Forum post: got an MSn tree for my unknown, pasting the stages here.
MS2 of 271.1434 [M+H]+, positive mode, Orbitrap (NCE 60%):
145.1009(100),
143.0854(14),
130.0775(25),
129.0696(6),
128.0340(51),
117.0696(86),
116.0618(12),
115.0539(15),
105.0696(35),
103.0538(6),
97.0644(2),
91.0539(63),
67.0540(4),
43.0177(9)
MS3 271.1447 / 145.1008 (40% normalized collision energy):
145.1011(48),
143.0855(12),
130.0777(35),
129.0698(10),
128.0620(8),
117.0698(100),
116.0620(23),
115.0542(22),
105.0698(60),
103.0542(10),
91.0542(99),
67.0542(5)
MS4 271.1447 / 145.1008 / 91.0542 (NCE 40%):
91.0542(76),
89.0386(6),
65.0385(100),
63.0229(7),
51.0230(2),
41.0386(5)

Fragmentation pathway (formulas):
C16H19N2O2+, minus C5H6N2O2 gives C11H13+, minus C4H6 gives C7H7+
1. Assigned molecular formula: C16H18N2O2
2. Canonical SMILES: Cc1cc(C(=O)NC2(C)CCCc3ccccc32)no1
